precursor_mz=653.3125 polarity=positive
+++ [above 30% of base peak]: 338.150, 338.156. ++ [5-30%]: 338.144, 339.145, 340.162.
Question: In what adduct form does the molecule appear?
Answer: [2M+Na]+
Question: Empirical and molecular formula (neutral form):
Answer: C15H18FN7
Question: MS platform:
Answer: Bruker timsTOF Pro 2
Question: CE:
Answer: 20 eV
Question: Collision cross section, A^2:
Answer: 250.4
